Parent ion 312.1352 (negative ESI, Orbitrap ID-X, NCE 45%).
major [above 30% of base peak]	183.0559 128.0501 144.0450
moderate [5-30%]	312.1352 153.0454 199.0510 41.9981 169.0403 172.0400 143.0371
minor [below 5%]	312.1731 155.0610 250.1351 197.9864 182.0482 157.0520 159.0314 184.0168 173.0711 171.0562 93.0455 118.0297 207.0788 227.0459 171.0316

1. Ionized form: [M-H]-
2. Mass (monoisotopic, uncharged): 313.1426
3. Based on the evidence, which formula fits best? C17H19N3O3
4. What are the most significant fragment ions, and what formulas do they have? 199.0510 C11H7N2O2-, 183.0559 C11H7N2O-, 153.0454 C10H5N2-, 144.0450 C9H6NO-, 128.0501 C9H6N-
5. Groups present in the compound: amide, benzene ring, pyridine, pyrrolidine
6. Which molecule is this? 4-hydroxy-N-[2-(3-methylpyrrolidin-1-yl)-2-oxoethyl]quinoline-3-carboxamide
7. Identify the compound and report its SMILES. CC1CCN(C(=O)CNC(=O)c2c[nH]c3ccccc3c2=O)C1
